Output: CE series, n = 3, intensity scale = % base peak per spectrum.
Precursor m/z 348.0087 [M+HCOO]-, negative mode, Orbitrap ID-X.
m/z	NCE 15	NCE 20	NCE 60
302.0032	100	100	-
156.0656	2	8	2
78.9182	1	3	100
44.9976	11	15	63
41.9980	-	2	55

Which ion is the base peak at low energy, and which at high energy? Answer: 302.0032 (C11H13BrNO4-) and 78.9182 (Br-), respectively.
{"formula": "C11H14BrNO4", "smiles": "OC1(CNC(=O)c2ccc(Br)o2)CCOCC1"}
